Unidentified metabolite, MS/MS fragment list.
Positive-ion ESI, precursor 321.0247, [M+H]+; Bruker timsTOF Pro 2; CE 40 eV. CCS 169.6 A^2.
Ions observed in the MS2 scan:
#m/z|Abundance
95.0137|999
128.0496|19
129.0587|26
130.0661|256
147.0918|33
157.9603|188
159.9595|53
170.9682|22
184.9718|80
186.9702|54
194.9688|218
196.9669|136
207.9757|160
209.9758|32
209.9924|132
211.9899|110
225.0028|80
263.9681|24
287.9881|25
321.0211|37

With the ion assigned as [M+H]+, the free molecule has mass 321.0247 - 1.0073 = 320.0174.
The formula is C14H13BrN2O2 (+4.3 ppm, RDBE 9).
Key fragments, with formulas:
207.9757 C9H7BrN+, loss of C5H7NO2
194.9688 C8H6BrN+, loss of C6H8NO2
157.9603 C5H5BrN+, loss of C9H9NO2
130.0661 C9H8N+, loss of C5H6BrNO2
95.0137 C5H3O2+, loss of C9H11BrN2
Substructure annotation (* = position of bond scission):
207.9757 *C(c1cncc(Br)c1)C1CC1
157.9603 *c1cncc(Br)c1
130.0661 *c1cncc(C(*)C2CC2)c1
95.0137 *C(=O)c1ccoc1
Annotation: O=C(NC(c1cncc(Br)c1)C1CC1)c1ccoc1, C14H13BrN2O2
